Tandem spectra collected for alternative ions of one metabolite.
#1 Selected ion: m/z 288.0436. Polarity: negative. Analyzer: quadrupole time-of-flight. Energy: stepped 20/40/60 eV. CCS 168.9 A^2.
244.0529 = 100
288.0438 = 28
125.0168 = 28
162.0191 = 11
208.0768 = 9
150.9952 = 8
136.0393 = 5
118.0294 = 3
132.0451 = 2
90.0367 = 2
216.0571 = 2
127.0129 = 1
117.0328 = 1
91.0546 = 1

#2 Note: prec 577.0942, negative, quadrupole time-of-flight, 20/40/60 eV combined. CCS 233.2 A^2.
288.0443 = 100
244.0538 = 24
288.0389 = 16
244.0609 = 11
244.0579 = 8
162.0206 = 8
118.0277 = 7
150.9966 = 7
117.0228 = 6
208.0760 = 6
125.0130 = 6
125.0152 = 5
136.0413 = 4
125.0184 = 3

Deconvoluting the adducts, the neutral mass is 289.0509 from 288.0436 as [M-H]-, 289.0507 from 577.0942 as [2M-H]-.
Q: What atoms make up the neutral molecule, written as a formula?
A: C15H12ClNO3
Q: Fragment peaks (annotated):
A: from the [2M-H]- precursor, 288.0443 C15H11ClNO3-; 244.0538 C14H11ClNO-; 208.0760 C14H10NO-; 162.0206 C8H4NO3-; 150.9966 C8H4ClO-
Q: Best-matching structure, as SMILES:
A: c1ccc(NC(=O)Cc2ccccc2Cl)cc1C(=O)O
Q: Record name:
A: 3-[2-(2-chlorophenyl)acetamido]benzoic acid
